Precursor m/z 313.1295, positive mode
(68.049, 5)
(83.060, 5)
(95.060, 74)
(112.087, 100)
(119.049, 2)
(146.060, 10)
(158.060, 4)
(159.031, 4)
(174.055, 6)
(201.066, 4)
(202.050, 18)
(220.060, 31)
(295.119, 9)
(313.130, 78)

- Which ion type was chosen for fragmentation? [M+H]+
- What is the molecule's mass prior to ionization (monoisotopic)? 312.1222
- Possible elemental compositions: C16H16N4O3 (-0.1 ppm), C8H17F5N4O3 (+0.5 ppm), C10H17N8O2P (+3.3 ppm), C11H16F4N4O2 (+4.1 ppm); 22 CHNOPSFCl formulas within 5 ppm
- Identify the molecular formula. C16H16N4O3
- Formula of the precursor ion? C16H17N4O3+
- Annotate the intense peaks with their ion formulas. 202.050 C11H8NO3+; 112.087 C5H10N3+; 95.060 C5H7N2+
- What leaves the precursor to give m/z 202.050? C5H9N3
- Candidate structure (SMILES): COc1ccc2c(=O)c(C(=O)NCCc3cnc[nH]3)c[nH]c2c1
- Which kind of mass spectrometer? Orbitrap ID-X
- Energy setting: stepped or merged NCE 20/30/60
